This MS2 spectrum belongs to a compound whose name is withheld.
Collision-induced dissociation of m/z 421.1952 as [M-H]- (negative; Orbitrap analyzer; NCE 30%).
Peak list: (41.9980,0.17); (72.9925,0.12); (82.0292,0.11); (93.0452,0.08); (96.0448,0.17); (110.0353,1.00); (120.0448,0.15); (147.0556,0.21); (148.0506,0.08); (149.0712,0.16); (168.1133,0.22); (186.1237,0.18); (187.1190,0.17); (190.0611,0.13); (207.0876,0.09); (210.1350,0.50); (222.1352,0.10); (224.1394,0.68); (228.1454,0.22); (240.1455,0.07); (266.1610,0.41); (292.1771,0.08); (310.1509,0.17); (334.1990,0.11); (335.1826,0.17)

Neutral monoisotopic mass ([M-H]-): 421.1952 + 1.0073 = 422.2025 Da
Q: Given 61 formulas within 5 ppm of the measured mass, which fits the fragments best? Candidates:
C15H28F2N8O2S +0.2 ppm, 100%
C17H26N8O5 -0.3 ppm, 100%
C14H27FN8O6 -3.0 ppm, 98%
Result: C17H26N8O5 (-0.3 ppm, RDBE 9). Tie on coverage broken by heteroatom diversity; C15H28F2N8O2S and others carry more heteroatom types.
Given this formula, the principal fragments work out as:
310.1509 C13H20N5O4-, loss of C4H5N3O
266.1610 C12H20N5O2-, loss of C5H5N3O3
228.1454 C9H18N5O2-, loss of C8H7N3O3
224.1394 C11H18N3O2-, loss of C6H7N5O3
186.1237 C8H16N3O2-, loss of C9H9N5O3
168.1133 C8H14N3O-, loss of C9H11N5O4
147.0556 C8H7N2O-, loss of C9H18N6O4
110.0353 C4H4N3O-, loss of C13H21N5O4
41.9980 CNO-, loss of C16H25N7O4; cyanate
Explained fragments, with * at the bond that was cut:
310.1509 *C1C=CC(NC(=O)CC(N)CCN(C)C(=N)N)C(C(=O)O)O1
266.1610 *C1C=CC(NC(=O)CC(N)CCN(C)C(=N)N)C(*)O1
110.0353 *n1ccc(N)nc1=O
Natural-product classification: Carbohydrates / Nucleosides / Pyrimidine nucleos(t)ides
Which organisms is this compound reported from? Streptomyces griseochromogenes, Streptomyces morookaense, Streptomyces lividans and others
Taken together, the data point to Blasticidin S (C17H26N8O5; CN(CCC(N)CC(=O)NC1C=CC(n2ccc(N)nc2=O)OC1C(=O)O)C(=N)N).
Heads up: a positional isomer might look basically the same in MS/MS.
